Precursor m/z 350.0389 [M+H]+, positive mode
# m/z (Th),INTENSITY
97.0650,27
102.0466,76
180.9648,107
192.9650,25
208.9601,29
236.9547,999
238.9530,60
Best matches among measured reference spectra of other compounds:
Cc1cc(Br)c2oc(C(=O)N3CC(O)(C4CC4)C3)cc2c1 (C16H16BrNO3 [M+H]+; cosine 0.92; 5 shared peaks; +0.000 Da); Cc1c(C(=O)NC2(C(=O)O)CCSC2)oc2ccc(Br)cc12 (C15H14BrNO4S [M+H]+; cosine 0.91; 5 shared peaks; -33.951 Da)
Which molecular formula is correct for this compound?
C16H16BrNO3
Peak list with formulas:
236.9547 C10H6BrO2+, 180.9648 C8H6Br+, 102.0466 C8H6+
Which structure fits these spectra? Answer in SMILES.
C(=O)(NC1CCOC1C=C)c1oc2ccc(Br)cc2c1C
MS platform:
Bruker timsTOF Pro 2
Which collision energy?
40 eV
Collision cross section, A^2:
174.4
